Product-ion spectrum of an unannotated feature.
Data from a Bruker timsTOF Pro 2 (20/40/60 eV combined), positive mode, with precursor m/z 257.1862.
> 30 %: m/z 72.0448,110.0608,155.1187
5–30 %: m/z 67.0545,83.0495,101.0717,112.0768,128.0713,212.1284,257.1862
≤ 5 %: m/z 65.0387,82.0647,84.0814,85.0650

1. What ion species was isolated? [M+H]+
2. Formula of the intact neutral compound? C13H24N2O3
3. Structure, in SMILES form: CN(C)C(=O)N1CCC(OCC2CCOC2)CC1
4. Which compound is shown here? N,N-dimethyl-4-[(oxolan-3-yl)methoxy]piperidine-1-carboxamide
